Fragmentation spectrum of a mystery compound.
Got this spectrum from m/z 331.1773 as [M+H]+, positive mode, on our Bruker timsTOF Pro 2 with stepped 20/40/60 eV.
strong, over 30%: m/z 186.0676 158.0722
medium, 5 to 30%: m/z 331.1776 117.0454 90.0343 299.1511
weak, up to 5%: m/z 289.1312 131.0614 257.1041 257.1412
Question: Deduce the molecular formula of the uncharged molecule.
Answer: C17H22N4O3
Question: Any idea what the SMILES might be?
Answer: COC(=O)CCN(C(=O)c1cccc(-c2n[nH]c(C)n2)c1)C(C)C
Question: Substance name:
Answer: methyl 3-{1-[3-(5-methyl-1H-1,2,4-triazol-3-yl)phenyl]-N-(propan-2-yl)formamido}propanoate
